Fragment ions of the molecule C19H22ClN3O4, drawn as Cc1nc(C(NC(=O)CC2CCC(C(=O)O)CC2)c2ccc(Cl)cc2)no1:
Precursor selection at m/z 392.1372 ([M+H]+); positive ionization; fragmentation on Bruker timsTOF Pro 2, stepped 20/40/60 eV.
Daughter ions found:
high, over 30%: 165.022; 207.032. mid, 5 to 30%: 81.071; 95.086; 136.008; 138.011; 140.027; 166.006; 224.059. low, up to 5%: 111.000; 123.081; 346.133.
CCS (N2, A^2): 194.1
